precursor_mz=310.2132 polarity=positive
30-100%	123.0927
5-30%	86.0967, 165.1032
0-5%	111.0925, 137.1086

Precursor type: [M+H]+. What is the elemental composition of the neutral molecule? C16H27N3O3. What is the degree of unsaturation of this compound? 5. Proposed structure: CCCC(C)(NC(=O)CCc1c(C)nn(C)c1C)C(=O)OC. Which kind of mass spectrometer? Bruker timsTOF Pro 2. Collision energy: 40 eV. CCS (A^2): 172.6.
